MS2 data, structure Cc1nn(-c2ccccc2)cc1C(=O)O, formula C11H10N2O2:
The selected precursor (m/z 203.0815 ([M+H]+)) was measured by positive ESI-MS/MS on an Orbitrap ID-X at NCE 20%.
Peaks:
118.065 2
159.092 17
185.071 7
203.081 100
